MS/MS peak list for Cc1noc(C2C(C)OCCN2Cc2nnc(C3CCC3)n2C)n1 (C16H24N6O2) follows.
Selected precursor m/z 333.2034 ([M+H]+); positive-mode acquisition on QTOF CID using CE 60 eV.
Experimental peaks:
pic 68.0499 / 6 C4H6N+
pic 69.0451 / 23 C3H5N2+
pic 83.0243 / 2 C3H3N2O+
pic 84.0449 / 8 C4H6NO+
pic 98.0604 / 2 C5H8NO+
pic 110.0716 / 4 C5H8N3+
pic 112.0761 / 100 C6H10NO+
pic 122.0719 / 20 C6H8N3+
pic 124.0868 / 4 C6H10N3+
pic 155.0817 / 2 C7H11N2O2+
